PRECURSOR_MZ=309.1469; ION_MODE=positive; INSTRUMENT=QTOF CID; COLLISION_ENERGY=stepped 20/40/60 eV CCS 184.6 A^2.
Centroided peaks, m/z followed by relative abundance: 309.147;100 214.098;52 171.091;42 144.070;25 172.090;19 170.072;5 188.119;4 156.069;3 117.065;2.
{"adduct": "[M+H]+", "formula": "C16H16N6O", "smiles": "CC(NC(=O)c1nccnc1N)c1ccc(-n2ccnc2)cc1", "name": "3-amino-N-{1-[4-(1H-imidazol-1-yl)phenyl]ethyl}pyrazine-2-carboxamide"}
